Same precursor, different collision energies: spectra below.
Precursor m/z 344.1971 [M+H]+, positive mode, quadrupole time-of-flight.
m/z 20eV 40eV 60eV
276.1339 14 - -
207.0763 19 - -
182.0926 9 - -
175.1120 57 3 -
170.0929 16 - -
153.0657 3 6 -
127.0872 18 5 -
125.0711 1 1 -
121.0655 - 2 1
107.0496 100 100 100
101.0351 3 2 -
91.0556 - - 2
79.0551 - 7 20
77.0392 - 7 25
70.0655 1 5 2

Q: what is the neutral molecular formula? C19H25N3O3. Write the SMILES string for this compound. O=C(NCc1ccccc1OC1CCCC1)N1CC(=O)N(C2CC2)C1.
